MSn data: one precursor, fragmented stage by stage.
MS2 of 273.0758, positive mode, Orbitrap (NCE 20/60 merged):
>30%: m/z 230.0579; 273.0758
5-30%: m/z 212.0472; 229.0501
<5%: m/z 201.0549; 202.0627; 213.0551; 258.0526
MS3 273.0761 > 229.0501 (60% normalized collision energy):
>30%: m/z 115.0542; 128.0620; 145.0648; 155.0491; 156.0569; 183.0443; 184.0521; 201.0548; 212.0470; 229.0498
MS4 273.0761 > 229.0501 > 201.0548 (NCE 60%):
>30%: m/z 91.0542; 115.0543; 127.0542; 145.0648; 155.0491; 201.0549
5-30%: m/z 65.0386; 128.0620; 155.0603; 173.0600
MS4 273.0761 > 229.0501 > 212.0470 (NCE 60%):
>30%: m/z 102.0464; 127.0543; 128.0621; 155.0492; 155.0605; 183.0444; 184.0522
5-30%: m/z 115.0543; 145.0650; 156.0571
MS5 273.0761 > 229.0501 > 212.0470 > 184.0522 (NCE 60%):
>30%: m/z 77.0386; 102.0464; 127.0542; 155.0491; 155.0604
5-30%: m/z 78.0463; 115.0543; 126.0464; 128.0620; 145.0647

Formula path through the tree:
C15H13O5+ -(C2H4O)-> C13H9O4+ -(CO)-> C12H9O3+
C15H13O5+ -(C2H4O)-> C13H9O4+ -(HO)-> C13H8O3+ -(CO)-> C12H8O2+
Adduct	[M+H]+
Formula	C15H12O5
Class	Benzopyrans / 1-benzopyrans
Name	Griseoxanthone C
Smiles	COc1cc(O)c2c(=O)c3c(C)cc(O)cc3oc2c1
Reported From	Penicillium griseofulvum, Penicillium concentricum and others
